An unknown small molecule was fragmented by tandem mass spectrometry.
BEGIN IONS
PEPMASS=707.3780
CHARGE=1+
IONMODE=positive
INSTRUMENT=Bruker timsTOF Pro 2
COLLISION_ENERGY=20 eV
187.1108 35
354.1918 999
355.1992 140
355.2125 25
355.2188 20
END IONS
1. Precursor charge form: [2M+H]+
2. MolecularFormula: C19H23N5O2
3. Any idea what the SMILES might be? N1(C(=O)c2ccc(C3CCCCC3)cc2)CC(n2cc(C(N)=O)nn2)C1
